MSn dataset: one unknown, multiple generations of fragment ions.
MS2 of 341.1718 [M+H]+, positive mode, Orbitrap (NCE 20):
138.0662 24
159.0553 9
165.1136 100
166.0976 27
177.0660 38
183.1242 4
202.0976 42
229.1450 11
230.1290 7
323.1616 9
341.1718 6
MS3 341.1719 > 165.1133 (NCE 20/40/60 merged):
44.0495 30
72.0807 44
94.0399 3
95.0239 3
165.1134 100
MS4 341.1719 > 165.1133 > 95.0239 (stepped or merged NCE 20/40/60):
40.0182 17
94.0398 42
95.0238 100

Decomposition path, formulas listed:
C17H21N6O2+ -(C9H8N2O2)-> C8H13N4+
Suggest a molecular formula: C17H20N6O2
Tentative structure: c1c(C)cc(C(=O)N(CC)CCNC(=O)c2ccn[nH]2)c2[nH]ncc12
